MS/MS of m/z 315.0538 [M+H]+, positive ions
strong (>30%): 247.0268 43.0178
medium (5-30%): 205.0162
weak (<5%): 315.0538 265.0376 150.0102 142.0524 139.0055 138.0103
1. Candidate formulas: C9H17Cl2N4O2P (-0.3 ppm), C16H11ClN2O3 (+2.2 ppm), C13H18Cl2F2S (-2.9 ppm), C14H16ClO4P (-3.0 ppm); 37 CHNOPSFCl formulas within 5 ppm
2. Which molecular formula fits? C16H11ClN2O3
3. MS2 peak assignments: 247.0268 C12H8ClN2O2+; 205.0162 C10H6ClN2O+; 43.0178 C2H3O+
4. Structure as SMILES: CC(=O)c1nn(-c2ccc(Cl)cc2)cc1C(=O)c1ccco1
5. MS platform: Orbitrap ID-X, MSn scans merged into one pseudo-MS2
6. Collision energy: NCE 20/30/40/60 merged
